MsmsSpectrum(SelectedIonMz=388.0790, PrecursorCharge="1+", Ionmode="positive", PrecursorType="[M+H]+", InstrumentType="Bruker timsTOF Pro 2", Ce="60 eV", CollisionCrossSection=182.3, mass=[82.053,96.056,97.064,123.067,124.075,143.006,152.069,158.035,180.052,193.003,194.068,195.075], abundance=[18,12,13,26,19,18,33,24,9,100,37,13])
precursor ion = C15H14ClF3N5O2+
fragments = 194.068 C7H8N5O2+, 193.003 C8H5ClF3+, 180.052 C6H6N5O2+, 123.067 C5H7N4+
formula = C15H13ClF3N5O2
groups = aniline nitrogen, benzene ring, imidazole, pyrimidine, trifluoromethyl, aryl chloride
smiles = Cn1c(NCc2ccc(Cl)c(C(F)(F)F)c2)nc2c1c(=O)[nH]c(=O)n2C
